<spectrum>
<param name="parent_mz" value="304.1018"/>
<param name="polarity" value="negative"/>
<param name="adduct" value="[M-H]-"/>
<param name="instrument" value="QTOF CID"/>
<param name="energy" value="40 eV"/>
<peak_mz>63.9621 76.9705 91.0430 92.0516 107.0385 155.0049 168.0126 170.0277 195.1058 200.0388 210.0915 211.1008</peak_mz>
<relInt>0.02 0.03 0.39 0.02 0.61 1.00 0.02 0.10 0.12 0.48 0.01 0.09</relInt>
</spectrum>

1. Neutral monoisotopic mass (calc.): 305.1086
2. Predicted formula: C16H19NO3S
3. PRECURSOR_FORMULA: C16H18NO3S-
4. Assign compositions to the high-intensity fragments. 200.0388 C8H10NO3S-, 195.1058 C14H13N-, 170.0277 C7H8NO2S-, 155.0049 C6H5NO2S-, 91.0430 C6H5N-
5. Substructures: sulfone; alcohol; aniline nitrogen; benzene ring
6. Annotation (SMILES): c1(NCc2ccccc2C)ccc(S(=O)(=O)CCO)cc1
